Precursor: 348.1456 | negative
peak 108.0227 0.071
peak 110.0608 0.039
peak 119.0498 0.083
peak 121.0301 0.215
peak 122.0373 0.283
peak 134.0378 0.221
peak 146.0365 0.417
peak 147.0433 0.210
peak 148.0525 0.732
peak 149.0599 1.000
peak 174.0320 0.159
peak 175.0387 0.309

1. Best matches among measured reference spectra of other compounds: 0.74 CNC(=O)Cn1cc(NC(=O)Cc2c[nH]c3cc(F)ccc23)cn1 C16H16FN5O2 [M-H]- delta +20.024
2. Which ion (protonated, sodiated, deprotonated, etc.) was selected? [M-H]-
3. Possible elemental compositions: C18H23NO6 (+1.0 ppm), C15H24FNO7 (-2.3 ppm), C19H19N5O2 (-2.9 ppm), C22H23NOS (+8.1 ppm), C12H21F2N7OS (+9.3 ppm); 53 CHNOPSFCl formulas within 10 ppm
4. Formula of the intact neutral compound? C18H23NO6
5. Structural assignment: C1(CC(=O)O)CN(C(=O)C2COc3c(cccc3OCC)C2)CCO1
6. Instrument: Bruker timsTOF Pro 2
7. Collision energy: 60 eV
8. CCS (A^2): 186.6
